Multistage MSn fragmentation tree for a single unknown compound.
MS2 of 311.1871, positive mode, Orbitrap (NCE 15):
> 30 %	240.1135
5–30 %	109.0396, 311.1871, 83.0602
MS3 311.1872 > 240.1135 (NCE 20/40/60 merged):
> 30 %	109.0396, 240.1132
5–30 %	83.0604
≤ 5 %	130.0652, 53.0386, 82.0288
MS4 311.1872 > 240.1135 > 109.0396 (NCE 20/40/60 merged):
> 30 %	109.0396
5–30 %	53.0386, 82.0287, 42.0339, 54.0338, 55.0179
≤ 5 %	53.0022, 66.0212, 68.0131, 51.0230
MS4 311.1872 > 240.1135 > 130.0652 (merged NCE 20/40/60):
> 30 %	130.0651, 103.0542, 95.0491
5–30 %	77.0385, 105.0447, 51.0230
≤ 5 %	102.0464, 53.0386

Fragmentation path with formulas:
C18H23N4O+ -(C4H9N)-> C14H14N3O+ -(C9H9N)-> C5H5N2O+
C18H23N4O+ -(C4H9N)-> C14H14N3O+ -(C5H6N2O)-> C9H8N+
ADDUCT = [M+H]+
FORMULA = C18H22N4O
SMILES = C1(CNC2CC2c2ccc(NC(=O)c3cnn(C)c3)cc2)CC1
